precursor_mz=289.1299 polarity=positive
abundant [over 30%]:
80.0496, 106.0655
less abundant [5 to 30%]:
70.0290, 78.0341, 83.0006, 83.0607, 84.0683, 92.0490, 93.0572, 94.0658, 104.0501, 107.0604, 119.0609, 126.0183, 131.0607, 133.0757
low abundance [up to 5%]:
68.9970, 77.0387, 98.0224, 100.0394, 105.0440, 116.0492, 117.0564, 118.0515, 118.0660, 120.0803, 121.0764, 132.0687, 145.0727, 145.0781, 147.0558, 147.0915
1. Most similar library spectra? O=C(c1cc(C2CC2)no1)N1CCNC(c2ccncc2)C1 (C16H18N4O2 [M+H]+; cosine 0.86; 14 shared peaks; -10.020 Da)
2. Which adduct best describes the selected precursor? [M+H]+
3. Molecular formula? C14H16N4O3
4. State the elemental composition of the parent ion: C14H17N4O3+
5. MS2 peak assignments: 119.0609 C7H7N2+; 107.0604 C6H7N2+; 106.0655 C7H8N+; 93.0572 C6H7N+; 84.0683 C4H8N2+; 83.0607 C4H7N2+; 80.0496 C5H6N+; 78.0341 C5H4N+
6. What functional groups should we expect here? amide, methoxy, secondary amine, pyridine, piperazine
7. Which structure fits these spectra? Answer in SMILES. c1(OC)cc(C(=O)N2CCNC(c3cccnc3)C2)on1
8. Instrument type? Bruker timsTOF Pro 2
9. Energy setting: 60 eV
10. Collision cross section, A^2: 168.2
